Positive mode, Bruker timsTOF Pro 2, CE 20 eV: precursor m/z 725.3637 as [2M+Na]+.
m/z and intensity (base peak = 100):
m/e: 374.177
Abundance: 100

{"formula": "C19H29NO3S", "fragments": "374.177 C19H29NNaO3S+"}
